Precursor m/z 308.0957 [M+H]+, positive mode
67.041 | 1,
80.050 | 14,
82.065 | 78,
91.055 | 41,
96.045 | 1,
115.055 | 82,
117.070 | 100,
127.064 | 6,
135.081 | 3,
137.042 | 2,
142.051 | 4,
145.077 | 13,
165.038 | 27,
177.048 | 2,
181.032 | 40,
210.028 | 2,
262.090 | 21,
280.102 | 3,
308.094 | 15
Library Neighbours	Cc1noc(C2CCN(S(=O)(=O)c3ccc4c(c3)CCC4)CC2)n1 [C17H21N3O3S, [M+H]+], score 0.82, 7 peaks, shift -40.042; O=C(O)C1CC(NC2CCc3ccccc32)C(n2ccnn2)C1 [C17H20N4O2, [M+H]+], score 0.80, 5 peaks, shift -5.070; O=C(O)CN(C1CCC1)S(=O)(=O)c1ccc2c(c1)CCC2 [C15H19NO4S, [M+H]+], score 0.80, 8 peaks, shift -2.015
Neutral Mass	307.0878
Candidate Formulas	C9H16F3NO7 (+1.7 ppm), C15H17NO4S (+1.9 ppm), C9H20Cl2FN3O3 (+6.0 ppm), C8H20ClFN3O4P (+6.6 ppm), C8H14FN7O3S (+7.0 ppm); 48 CHNOPSFCl formulas within 10 ppm
Formula	C15H17NO4S
Precursor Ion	C15H18NO4S+
Diagnostic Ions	91.055 = benzyl/tropylium
Smiles	C#CCCC(NS(=O)(=O)c1ccc2c(c1)CCC2)C(=O)O
Name	(2S)-2-(2,3-dihydro-1H-indene-5-sulfonamido)hex-5-ynoic acid
Instrument	Bruker timsTOF Pro 2
Collision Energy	20/40/60 eV combined
Ccs	165.8
